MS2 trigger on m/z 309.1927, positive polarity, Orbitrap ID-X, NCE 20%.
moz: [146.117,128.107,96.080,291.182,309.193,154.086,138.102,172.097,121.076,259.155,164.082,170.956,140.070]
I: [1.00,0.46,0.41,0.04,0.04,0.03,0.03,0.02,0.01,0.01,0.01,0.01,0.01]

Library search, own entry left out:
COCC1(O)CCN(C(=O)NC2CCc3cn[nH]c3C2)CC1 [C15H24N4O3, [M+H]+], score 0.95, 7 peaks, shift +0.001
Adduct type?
[M+H]+
Neutral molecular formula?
C15H24N4O3
Output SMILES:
COCC1(O)CCN(C(=O)NC2CCc3[nH]ncc3C2)CC1
